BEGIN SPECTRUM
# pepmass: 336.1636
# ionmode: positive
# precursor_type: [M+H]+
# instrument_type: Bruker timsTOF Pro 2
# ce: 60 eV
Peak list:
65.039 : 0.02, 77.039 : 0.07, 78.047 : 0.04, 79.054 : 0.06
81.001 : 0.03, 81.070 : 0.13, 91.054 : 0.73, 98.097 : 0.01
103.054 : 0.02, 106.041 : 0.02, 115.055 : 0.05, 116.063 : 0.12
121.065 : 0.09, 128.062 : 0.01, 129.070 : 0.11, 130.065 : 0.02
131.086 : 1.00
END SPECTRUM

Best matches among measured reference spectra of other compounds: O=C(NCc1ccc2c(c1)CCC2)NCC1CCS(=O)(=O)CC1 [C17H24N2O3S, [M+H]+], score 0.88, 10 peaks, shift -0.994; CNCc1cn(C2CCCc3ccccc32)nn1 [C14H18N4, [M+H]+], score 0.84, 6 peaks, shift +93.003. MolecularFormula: C18H25NO3S. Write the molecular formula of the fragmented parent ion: C18H26NO3S+. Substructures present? amide; sulfone; benzene ring. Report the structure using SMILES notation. CS(=O)(=O)C1CCCC(NC(=O)C2CCCc3ccccc32)C1.
